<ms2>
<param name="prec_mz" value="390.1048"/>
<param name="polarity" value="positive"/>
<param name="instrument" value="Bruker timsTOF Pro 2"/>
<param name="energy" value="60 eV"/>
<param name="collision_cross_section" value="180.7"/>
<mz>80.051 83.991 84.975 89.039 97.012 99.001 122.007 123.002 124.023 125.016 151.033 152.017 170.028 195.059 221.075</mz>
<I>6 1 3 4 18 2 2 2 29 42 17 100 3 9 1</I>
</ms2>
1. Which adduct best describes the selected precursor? [M+H]+
2. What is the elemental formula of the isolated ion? C19H21ClN3O2S+
3. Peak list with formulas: 195.059 C9H11N2OS+, 152.017 C7H6NOS+, 151.033 C7H7N2S+, 125.016 C5H5N2S+, 124.023 C6H6NS+, 89.039 C7H5+, 80.051 C5H6N+
4. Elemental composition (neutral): C19H20ClN3O2S
5. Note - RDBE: 11
6. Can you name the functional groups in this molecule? amide, benzene ring, piperazine, thiazole, aryl chloride
7. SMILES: s1cc(C(=O)N2CCN(C(=O)Cc3ccccc3Cl)CC2)nc1C1CC1
